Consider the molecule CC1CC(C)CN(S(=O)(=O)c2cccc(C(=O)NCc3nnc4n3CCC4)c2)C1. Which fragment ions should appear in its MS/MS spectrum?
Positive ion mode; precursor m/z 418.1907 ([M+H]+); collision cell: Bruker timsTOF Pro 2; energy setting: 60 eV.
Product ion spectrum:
mz,intensity,formula
77.039,210,C6H5+
93.034,141,
105.034,999,C7H5O+
120.021,133,C5H2N3O+
121.029,407,
122.072,440,C6H8N3+
168.996,338,C7H5O3S+
204.139,241,
